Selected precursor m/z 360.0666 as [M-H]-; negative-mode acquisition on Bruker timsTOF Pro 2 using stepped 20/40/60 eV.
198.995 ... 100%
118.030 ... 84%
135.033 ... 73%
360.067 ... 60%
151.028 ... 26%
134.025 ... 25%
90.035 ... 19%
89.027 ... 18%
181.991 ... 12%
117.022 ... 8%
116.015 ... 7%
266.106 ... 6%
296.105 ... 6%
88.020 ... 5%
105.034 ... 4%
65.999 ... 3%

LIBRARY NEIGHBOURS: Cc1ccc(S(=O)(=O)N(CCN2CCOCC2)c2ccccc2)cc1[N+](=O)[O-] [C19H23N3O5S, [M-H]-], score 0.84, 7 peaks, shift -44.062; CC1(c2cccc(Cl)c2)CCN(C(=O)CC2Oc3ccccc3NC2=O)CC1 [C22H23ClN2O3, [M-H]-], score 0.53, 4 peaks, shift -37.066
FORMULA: C16H15N3O5S
FRAGMENTS: 198.995 C7H5NO4S-; 135.033 C7H5NO2-; 118.030 C7H4NO-
RDBE: 11
GROUPS: amide; aniline nitrogen; nitro; sulfonamide; benzene ring
SMILES: Cc1ccc(S(=O)(=O)N2c3ccccc3CC2C(N)=O)cc1[N+](=O)[O-]
NAME: (2S)-1-(4-methyl-3-nitrobenzenesulfonyl)-2,3-dihydro-1H-indole-2-carboxamide
